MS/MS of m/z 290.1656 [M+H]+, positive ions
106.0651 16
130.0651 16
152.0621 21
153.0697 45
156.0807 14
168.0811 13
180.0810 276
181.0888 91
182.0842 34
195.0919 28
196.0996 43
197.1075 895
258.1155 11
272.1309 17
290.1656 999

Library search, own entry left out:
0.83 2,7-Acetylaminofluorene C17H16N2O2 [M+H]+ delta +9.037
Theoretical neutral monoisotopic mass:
289.1579
Predicted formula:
C19H19N3
Note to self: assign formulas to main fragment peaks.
197.1075 C13H13N2+; 181.0888 C13H11N+; 180.0810 C13H10N+
Calculate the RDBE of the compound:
12
Molecule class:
Triphenyl compounds
Canonical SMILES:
Nc1ccc(C(c2ccc(N)cc2)c2ccc(N)cc2)cc1
Which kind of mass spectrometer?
Orbitrap ID-X
Energy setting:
merged NCE 20/45/60
